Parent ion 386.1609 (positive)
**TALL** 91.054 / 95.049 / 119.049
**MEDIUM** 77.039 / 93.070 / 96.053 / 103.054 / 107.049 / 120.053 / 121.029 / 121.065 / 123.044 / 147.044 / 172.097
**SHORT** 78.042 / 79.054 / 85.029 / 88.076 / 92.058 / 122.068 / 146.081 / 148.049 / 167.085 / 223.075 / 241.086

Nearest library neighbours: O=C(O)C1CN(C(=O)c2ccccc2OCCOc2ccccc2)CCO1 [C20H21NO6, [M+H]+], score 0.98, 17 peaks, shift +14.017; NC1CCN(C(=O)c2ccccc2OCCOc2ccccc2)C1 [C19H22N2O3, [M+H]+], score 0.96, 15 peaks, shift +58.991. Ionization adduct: [M+H]+. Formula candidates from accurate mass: C21H23NO6 (+2.8 ppm), C11H21F6N5O3 (-3.2 ppm), C9H23F4N7O3S (+4.4 ppm); 87 CHNOPSFCl formulas within 10 ppm. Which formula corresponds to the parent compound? C21H23NO6. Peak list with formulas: 119.049 C8H7O+; 95.049 C6H7O+; 91.054 C7H7+. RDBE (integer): 11. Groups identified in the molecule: carboxylic acid, amide, benzene ring, morpholine. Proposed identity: 2-{4-[2-(2-phenoxyethoxy)benzoyl]morpholin-2-yl}acetic acid. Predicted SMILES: O=C(O)CC1CN(C(=O)c2ccccc2OCCOc2ccccc2)CCO1. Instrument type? Bruker timsTOF Pro 2. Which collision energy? 40 eV. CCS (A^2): 189.6.
